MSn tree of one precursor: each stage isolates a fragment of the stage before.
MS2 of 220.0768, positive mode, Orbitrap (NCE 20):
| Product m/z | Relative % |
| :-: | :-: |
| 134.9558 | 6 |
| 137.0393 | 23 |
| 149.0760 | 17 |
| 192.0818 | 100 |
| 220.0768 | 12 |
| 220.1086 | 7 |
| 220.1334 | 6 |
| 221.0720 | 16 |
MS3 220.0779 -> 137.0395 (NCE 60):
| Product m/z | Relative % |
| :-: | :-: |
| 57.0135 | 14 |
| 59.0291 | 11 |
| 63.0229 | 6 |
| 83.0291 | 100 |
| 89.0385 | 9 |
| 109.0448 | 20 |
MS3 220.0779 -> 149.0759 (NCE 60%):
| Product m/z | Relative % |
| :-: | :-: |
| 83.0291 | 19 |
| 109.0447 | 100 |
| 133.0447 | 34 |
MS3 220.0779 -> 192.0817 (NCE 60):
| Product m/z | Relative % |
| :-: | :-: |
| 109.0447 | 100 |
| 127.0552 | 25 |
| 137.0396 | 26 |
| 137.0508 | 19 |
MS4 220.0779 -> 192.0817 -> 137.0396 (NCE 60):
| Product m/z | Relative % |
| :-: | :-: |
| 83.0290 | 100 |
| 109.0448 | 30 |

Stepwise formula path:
C12H11FNO2+ -(C4H5NO)-> C8H6FO+
C12H11FNO2+ -(CO)-> C11H11FNO+ -(C3H5N)-> C8H6FO+
Ion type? [M+H-H2O]+
Give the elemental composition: C12H12FNO3
Putative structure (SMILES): Cc1cc(F)cc(C(=O)NC2(C(=O)O)CC2)c1
